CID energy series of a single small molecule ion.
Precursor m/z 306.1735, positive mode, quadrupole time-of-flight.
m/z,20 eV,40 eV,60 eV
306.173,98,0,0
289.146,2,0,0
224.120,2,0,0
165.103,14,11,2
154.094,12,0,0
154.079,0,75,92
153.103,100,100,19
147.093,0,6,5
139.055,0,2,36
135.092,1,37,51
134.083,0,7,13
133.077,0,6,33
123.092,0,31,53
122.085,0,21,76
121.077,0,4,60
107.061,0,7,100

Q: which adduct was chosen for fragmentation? [M+H]+
Top-ranked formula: C15H20FN5O
Identify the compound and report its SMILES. CCc1ncnc(NCC2CCOC2c2nccn2C)c1F
